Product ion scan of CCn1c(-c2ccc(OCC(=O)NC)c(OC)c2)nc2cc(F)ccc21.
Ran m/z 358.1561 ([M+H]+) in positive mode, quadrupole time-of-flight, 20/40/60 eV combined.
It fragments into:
mz	RelativeIntensity	Annotation
199.067	45
227.062	50	C13H8FN2O+
227.099	65	C14H12FN2+
229.078	91	C13H10FN2O+
255.057	46	C14H8FN2O2+
256.087	98
257.073	242	C14H10FN2O2+
257.109	51	C15H14FN2O+
272.096	87	C15H13FN2O2+
285.104	648	C16H14FN2O2+
287.120	169	C16H16FN2O2+
358.158	999	C19H21FN3O3+
CCS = 190.8
